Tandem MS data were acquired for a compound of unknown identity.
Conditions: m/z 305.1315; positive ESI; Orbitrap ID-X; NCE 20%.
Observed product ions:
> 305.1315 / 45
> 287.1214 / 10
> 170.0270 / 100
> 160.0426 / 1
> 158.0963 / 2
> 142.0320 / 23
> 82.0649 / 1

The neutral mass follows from [M+H]+ as 305.1315 - 1.0073 = 304.1242 Da.
How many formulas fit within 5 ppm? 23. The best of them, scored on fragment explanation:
C16H20N2O2S -1.1 ppm, 100%
C14H14F2N6 -1.9 ppm, 76%
C9H17FN8OS +4.0 ppm, 19%
C13H21FN2O3S -4.8 ppm, 91%
C16H20N2O2S (-1.1 ppm, RDBE 8) gives the best fit to the product ions.
Assign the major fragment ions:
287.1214 C16H19N2OS+, loss of water (H2O)
170.0270 C7H8NO2S+, loss of C9H13N
142.0320 C6H8NOS+, loss of C10H13NO
Putative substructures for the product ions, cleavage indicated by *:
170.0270 *C(=O)CSc1nc(C)c(C)o1
142.0320 *CSc1nc(C)c(C)o1
The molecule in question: 2-[(4,5-dimethyl-1,3-oxazol-2-yl)sulfanyl]-N-(2-ethyl-6-methylphenyl)acetamide (C16H20N2O2S), SMILES CCc1cccc(C)c1NC(=O)CSc1nc(C)c(C)o1.
